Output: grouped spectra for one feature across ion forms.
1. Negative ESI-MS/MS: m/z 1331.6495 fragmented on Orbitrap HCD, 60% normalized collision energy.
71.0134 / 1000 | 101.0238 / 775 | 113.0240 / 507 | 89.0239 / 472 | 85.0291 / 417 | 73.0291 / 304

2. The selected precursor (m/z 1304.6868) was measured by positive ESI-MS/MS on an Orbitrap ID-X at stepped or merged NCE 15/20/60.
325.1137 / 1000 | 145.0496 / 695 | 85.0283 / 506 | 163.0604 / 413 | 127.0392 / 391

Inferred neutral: 1286.6513 from 1331.6495 as [M+HCOO]-, 1286.6530 from 1304.6868 as [M+NH4]+
{"formula": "C60H102O29", "fragments": "from the [M+NH4]+ precursor, 325.1137 C12H21O10+; 163.0604 C6H11O5+; 145.0496 C6H9O4+; 127.0392 C6H7O3+; 85.0283 C4H5O2+", "np_class": "Terpenoids > Triterpenoids", "name": "Mogroside V", "smiles": "CC(CCC(OC1OC(COC2OC(CO)C(O)C(O)C2O)C(O)C(O)C1OC1OC(CO)C(O)C(O)C1O)C(C)(C)O)C1CCC2(C)C3CC=C4C(CCC(OC5OC(COC6OC(CO)C(O)C(O)C6O)C(O)C(O)C5O)C4(C)C)C3(C)C(O)CC12C", "reported_from": "Siraitia grosvenorii, Siraitia siamensis"}
